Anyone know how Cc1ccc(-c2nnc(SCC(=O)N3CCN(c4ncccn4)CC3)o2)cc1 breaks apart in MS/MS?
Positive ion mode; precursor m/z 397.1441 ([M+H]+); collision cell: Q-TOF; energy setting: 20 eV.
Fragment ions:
117.070 4
119.050 3
159.056 4
161.071 3
163.098 3
165.114 42
173.071 72
177.113 2
233.038 71
235.035 5
237.081 16
397.145 100
